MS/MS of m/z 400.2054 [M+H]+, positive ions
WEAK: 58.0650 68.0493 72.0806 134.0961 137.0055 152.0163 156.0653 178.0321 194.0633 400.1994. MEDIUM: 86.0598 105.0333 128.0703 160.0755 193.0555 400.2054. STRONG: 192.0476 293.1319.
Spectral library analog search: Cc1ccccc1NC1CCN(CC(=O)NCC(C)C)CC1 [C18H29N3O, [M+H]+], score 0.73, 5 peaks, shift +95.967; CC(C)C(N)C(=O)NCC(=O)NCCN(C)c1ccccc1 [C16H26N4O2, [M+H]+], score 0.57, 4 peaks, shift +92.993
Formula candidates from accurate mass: C22H29N3O2S (+0.2 ppm), C20H34NO3PS (-4.0 ppm), C24H30ClNO2 (+4.0 ppm); 37 CHNOPSFCl formulas within 5 ppm
Proposed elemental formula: C22H29N3O2S
The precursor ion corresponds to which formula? C22H30N3O2S+
Annotate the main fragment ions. 293.1319 C15H21N2O2S+, 194.0633 C10H12NOS+, 193.0555 C10H11NOS+, 192.0476 C10H10NOS+, 160.0755 C10H10NO+, 105.0333 C7H5O+, 86.0598 C4H8NO+, 72.0806 C4H10N+
Structure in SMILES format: C(=O)(CSc1ccccc1C(=O)N(C)CCN(C)c1ccccc1)NC(C)C
MS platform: Orbitrap ID-X
Collision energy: stepped or merged NCE 20/30/60
